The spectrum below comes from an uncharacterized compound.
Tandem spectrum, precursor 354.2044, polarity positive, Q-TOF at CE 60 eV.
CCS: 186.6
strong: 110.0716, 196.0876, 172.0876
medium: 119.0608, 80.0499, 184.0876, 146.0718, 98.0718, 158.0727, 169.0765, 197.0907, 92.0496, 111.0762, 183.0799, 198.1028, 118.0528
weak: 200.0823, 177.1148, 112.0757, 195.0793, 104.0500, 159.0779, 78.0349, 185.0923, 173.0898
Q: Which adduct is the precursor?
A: [M+H]+
Q: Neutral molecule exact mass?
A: 353.1964
Q: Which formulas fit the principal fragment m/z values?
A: 196.0876 C12H10N3+, 172.0876 C10H10N3+, 110.0716 C5H8N3+
Q: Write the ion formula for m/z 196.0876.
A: C12H10N3+
Q: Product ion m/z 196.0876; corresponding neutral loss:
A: C6H14N4O
Q: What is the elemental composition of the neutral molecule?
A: C18H23N7O
Q: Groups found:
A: methoxy; tertiary amine; pyridine; pyrrolidine; imidazole
Q: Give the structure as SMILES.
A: COC1CC(c2nc(-c3cccnc3)c[nH]2)N(Cc2nnc(C)n2C)C1
